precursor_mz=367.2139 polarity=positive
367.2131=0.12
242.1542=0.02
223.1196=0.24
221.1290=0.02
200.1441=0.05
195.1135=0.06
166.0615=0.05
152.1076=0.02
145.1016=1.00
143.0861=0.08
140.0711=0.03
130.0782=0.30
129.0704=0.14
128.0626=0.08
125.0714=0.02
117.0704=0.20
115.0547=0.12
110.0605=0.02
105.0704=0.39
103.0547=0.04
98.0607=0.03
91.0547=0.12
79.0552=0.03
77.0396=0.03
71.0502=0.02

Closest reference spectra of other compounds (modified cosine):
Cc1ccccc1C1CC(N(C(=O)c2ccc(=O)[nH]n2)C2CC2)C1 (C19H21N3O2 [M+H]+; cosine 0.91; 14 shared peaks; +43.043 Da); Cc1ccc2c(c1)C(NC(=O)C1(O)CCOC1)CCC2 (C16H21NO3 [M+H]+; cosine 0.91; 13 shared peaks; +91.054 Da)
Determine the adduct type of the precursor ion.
[M+H]+
Write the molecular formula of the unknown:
C21H26N4O2
Main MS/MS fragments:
223.1196 C10H15N4O2+, 145.1016 C11H13+, 130.0782 C10H10+, 129.0704 C10H9+, 117.0704 C9H9+, 115.0547 C9H7+, 105.0704 C8H9+, 91.0547 C7H7+
What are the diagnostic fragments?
91.0547 = benzyl/tropylium
Name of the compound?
N-cyclopropyl-N-[3-(2-methylphenyl)cyclobutyl]-1-(oxolan-3-yl)-1H-1,2,3-triazole-4-carboxamide
Tentative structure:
Cc1ccccc1C1CC(N(C(=O)c2cn(C3CCOC3)nn2)C2CC2)C1
Which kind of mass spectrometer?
Bruker timsTOF Pro 2
CE:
stepped 20/40/60 eV
CCS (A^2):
194.9
